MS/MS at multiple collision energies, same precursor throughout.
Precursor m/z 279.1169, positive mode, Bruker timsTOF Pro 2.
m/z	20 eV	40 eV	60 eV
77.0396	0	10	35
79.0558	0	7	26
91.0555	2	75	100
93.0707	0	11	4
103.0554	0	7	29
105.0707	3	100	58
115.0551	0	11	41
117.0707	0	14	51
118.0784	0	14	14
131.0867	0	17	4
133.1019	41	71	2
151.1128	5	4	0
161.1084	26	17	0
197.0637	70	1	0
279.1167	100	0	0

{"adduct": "[M+H]+", "formula": "C14H18N2O2S", "smiles": "Cc1nccn1S(=O)(=O)c1ccc(C(C)(C)C)cc1", "name": "1-(4-tert-butylbenzenesulfonyl)-2-methyl-1H-imidazole"}
